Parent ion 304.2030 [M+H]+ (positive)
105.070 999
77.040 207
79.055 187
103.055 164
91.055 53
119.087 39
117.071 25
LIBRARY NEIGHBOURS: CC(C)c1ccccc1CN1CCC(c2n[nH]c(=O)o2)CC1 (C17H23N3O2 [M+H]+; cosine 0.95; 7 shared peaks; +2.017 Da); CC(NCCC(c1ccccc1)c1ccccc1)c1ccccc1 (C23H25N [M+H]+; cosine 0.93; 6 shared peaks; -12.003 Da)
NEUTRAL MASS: 303.1947
FORMULA: C17H25N3O2
SMILES: CC(C)Cc1ccccc1CN1CCN(CC(N)=O)C(=O)C1
INSTRUMENT: Bruker timsTOF Pro 2
COLLISION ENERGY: 60 eV
CCS: 173.4
